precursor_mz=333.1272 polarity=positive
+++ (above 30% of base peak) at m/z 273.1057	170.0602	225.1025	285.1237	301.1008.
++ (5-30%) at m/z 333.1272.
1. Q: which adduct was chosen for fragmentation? [M+H]+
2. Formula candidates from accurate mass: C13H23ClF2O5 (-0.9 ppm), C17H20N2O3S (+1.4 ppm), C14H24ClF3OS (+3.2 ppm); 37 CHNOPSFCl formulas within 5 ppm
3. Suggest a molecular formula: C17H20N2O3S
4. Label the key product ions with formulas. 301.1008 C16H17N2O2S+, 285.1237 C16H17N2O3+, 273.1057 C15H17N2OS+, 225.1025 C14H13N2O+, 170.0602 C11H8NO+
5. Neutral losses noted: CH4O (methanol) to 301.1008; CH4S (methanethiol) to 285.1237
6. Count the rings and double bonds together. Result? 9
7. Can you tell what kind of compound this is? Organic acids and derivatives > Carboxylic acids and derivatives > Amino acids, peptides, and analogues
8. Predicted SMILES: COC(=O)C(CCSC)NC(=O)c1cccc(-n2cccc2)c1
9. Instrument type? Orbitrap ID-X
10. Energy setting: NCE 15%
